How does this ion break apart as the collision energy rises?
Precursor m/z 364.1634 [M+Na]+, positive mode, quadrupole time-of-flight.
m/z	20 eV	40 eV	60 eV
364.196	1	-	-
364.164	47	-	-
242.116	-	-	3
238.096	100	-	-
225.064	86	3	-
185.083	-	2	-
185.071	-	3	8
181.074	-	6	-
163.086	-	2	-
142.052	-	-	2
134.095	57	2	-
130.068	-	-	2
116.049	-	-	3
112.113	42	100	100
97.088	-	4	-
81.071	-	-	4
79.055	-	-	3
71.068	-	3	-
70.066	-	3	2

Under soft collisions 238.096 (C12H13N3NaO+) leads; under hard collisions 112.113 (C7H14N+) leads.
Q: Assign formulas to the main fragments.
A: 238.096 C12H13N3NaO+; 134.095 C7H13NNa+; 112.113 C7H14N+
Q: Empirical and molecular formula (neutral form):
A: C19H23N3O3
Q: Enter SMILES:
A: Cc1nn(-c2ccccc2)cc1C(=O)N(C)C1(C(=O)O)CCCCC1
